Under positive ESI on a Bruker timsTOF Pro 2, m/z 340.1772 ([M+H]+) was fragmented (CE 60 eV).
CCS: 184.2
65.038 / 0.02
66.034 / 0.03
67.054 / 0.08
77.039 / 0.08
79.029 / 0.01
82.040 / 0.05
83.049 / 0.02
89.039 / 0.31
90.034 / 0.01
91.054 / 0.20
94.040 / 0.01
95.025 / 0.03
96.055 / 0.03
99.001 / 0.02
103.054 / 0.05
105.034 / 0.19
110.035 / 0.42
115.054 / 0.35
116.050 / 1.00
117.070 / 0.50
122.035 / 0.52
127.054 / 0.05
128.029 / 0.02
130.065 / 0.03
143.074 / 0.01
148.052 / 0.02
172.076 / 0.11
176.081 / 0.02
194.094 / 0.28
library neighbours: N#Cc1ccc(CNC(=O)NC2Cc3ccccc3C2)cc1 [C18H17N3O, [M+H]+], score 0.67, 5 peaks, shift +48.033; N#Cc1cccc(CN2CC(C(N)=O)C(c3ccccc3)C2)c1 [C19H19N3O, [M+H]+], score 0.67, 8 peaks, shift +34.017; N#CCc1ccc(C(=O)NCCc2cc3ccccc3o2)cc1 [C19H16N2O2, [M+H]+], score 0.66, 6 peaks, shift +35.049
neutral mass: 339.1695
formula: C18H21N5O2
fragments: 194.094 C9H12N3O2+; 122.035 C5H4N3O+; 116.050 C8H6N+; 110.035 C4H4N3O+; 89.039 C7H5+
diagnostic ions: 91.054 = benzyl/tropylium; 77.039 = phenyl
smiles: n1(CC2CCOC2)nccc1NC(=O)N(C)Cc1ccc(C#N)cc1
